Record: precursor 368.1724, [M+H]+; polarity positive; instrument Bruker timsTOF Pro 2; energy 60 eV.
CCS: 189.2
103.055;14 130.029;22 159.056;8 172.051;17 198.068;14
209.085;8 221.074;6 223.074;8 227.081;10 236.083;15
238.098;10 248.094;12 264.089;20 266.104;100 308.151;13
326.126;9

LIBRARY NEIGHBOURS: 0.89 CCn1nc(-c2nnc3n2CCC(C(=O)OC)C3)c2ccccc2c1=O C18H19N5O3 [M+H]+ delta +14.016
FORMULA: C19H21N5O3
FRAGMENTS: 326.126 C16H16N5O3+, 308.151 C17H18N5O+, 266.104 C14H12N5O+, 264.089 C14H10N5O+, 248.094 C14H10N5+, 159.056 C9H7N2O+, 130.029 C8H4NO+
GROUPS: ester, methoxy, benzene ring
SMILES: CCCn1nc(-c2nnc3n2CCC(C(=O)OC)C3)c2ccccc2c1=O
NAME: methyl 3-(4-oxo-3-propyl-3,4-dihydrophthalazin-1-yl)-5H,6H,7H,8H-[1,2,4]triazolo[4,3-a]pyridine-7-carboxylate
